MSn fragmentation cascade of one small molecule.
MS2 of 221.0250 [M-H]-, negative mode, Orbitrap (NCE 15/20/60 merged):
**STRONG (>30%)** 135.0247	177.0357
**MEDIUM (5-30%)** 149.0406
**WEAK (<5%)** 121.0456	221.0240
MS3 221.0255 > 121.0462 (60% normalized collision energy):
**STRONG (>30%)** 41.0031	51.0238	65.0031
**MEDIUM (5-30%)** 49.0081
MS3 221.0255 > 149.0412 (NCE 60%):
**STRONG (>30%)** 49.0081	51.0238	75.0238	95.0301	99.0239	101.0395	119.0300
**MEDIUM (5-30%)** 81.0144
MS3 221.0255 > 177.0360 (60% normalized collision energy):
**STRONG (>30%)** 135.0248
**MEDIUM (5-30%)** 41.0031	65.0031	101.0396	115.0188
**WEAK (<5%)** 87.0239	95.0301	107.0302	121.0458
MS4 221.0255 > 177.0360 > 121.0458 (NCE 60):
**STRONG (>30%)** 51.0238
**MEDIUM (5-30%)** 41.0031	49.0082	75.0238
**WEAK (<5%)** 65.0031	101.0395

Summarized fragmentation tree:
C11H6FO4- -(C3O4)-> C8H6F-
C11H6FO4- -(C2O3)-> C9H6FO-
C11H6FO4- -(CO2)-> C10H6FO2- -(C2O2)-> C8H6F-
1. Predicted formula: C11H7FO4
2. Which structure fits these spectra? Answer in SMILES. Cc1c(C(=O)O)c(=O)oc2cc(F)ccc12
